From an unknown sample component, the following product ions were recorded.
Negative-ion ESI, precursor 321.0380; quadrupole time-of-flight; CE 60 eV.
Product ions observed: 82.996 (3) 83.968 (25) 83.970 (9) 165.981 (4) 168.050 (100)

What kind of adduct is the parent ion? [M-H]-. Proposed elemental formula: C14H14N2O3S2. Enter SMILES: O=C(O)C1CCN(C(=O)c2csc(-c3cccs3)n2)CC1.
